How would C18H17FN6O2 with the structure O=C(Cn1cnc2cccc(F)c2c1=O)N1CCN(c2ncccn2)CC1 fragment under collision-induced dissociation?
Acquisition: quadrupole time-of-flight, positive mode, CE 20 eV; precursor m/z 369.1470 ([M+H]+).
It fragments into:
205.0412 : 100 C10H6FN2O2+
369.1475 : 42 C18H18FN6O2+
165.1139 : 35 C8H13N4+
177.0466 : 10 C9H6FN2O+
Collision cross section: 176.3
